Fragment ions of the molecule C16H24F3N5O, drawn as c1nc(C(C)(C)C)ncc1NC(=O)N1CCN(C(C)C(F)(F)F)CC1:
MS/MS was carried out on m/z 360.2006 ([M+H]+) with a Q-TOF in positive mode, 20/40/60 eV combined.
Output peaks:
122.0364 | 3 C5H4N3O+
137.0719 | 2 C7H9N2O+
148.0513 | 5 C7H6N3O+
162.0670 | 4 C8H8N3O+
163.0747 | 12
178.0983 | 100 C9H12N3O+
183.1112 | 22 C7H14F3N2+
360.2019 | 4 C16H25F3N5O+
